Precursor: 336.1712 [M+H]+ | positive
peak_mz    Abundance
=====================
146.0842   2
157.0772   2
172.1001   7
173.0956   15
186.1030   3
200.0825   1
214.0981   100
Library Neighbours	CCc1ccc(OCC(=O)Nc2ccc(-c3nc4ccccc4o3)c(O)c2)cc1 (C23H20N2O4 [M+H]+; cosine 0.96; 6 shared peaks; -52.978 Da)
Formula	C20H21N3O2
Fragments	214.0981 C12H12N3O+
Smiles	Cc1cccc(C)c1OCC(=O)Nc1cccc(-c2nccn2C)c1
Instrument	Bruker timsTOF Pro 2
Collision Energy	40 eV
Ccs	192.5
